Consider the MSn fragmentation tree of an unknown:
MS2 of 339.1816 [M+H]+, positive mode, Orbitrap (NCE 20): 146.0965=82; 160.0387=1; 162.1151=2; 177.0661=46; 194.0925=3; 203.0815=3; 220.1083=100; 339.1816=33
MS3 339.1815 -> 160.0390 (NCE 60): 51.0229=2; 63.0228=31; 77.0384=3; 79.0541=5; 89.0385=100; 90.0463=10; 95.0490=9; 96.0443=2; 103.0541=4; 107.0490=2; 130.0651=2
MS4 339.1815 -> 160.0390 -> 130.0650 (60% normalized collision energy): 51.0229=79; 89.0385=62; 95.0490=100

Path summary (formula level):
C19H23N4O2+ -(C10H17N3)-> C9H6NO2+
FORMULA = C19H22N4O2
SMILES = CN1CCN(C(=O)c2ccc(CNC(N)=O)cc2)Cc2ccccc21
